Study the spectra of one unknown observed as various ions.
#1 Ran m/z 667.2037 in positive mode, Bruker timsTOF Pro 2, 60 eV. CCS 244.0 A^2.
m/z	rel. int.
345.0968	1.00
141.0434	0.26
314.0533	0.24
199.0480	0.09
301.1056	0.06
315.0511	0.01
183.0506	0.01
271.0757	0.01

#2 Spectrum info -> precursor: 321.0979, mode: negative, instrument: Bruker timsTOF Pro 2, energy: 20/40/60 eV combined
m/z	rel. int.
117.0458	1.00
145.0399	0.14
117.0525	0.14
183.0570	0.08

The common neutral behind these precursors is 322.1072 from 667.2037 as [2M+Na]+; 322.1052 from 321.0979 as [M-H]-.
Formula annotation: C17H14N4O3
Main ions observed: from the [M-H]- precursor, 145.0399 C8H5N2O-; 117.0458 C7H5N2-
Translate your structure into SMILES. CNC(=O)c1ccccc1NC(=O)c1cnc2ccccn2c1=O
